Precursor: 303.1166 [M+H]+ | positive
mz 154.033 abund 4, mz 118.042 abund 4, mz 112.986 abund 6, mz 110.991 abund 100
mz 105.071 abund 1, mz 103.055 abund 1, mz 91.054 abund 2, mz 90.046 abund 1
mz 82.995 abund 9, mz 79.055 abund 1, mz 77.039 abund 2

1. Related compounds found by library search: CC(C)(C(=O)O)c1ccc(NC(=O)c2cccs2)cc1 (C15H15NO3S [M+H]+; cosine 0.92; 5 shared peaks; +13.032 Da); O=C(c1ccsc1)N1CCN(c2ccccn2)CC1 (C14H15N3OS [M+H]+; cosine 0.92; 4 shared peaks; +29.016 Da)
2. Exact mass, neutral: 302.1089
3. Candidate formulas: C14H12F2N6 (+0.6 ppm), C16H18N2O2S (+1.4 ppm), C11H21F3N2S2 (-1.7 ppm), C10H24Cl2N4S (-1.8 ppm), C8H17ClF2N6O2 (+7.8 ppm); 49 CHNOPSFCl formulas within 10 ppm
4. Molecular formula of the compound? C16H18N2O2S
5. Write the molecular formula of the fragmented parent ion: C16H19N2O2S+
6. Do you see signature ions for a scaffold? 91.054 = benzyl/tropylium
7. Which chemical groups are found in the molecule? amide, methoxy, secondary amine, benzene ring, piperazine, thiophene
8. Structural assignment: COc1ccccc1C1CN(C(=O)c2cccs2)CCN1
9. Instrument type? Bruker timsTOF Pro 2
10. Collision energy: 60 eV
11. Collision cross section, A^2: 171.8
